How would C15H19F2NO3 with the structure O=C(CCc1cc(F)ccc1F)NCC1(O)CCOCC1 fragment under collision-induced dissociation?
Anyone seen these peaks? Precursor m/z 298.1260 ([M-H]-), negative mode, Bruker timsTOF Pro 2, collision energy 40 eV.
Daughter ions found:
high (> 30 %): m/z 148.057 [C9H7FN-] 164.052 [C9H7FNO-]
mid (5–30 %): m/z 113.021 [C6H3F2-] 134.041 [C8H5FN-] 146.042 156.046 [C10H6NO-] 162.034 162.038 176.051 178.067 [C10H9FNO-]
low (≤ 5 %): m/z 93.013 [C6H2F-] 93.016
